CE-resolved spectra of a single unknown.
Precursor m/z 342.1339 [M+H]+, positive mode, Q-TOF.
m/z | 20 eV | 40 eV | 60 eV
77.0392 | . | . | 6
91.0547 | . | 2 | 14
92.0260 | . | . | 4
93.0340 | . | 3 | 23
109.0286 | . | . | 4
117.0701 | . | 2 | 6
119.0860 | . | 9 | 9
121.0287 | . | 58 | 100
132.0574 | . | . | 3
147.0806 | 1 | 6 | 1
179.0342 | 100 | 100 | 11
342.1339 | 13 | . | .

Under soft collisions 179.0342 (C9H7O4+) leads; under hard collisions 121.0287 (C7H5O2+) leads.
{"fragments": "179.0342 C9H7O4+; 121.0287 C7H5O2+; 93.0340 C6H5O+; 91.0547 C7H7+", "formula": "C19H19NO5", "smiles": "Cc1cccc2c1CC(NC(=O)c1ccc(OCC(=O)O)cc1)CO2"}
